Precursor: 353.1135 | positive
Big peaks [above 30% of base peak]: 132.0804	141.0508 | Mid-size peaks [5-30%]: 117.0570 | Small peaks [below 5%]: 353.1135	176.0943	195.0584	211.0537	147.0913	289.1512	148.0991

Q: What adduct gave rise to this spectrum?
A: [M+H]+
Q: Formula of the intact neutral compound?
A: C17H18F2N2O2S
Q: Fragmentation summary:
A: 141.0508 C8H7F2+, 132.0804 C9H10N+, 117.0570 C8H7N+
Q: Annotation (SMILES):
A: O=S(=O)(Cc1ccc(C(F)F)cc1)NCC1(c2ccccn2)CC1
Q: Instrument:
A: Orbitrap ID-X
Q: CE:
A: NCE 30
